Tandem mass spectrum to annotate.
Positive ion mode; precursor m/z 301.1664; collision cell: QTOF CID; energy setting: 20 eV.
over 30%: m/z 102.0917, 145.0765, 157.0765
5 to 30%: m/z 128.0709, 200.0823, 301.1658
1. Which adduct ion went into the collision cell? [M+H]+
2. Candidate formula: C16H20N4O2
3. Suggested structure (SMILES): CC1CN(C(=O)NCc2ccc(-c3ccn[nH]3)cc2)CCO1
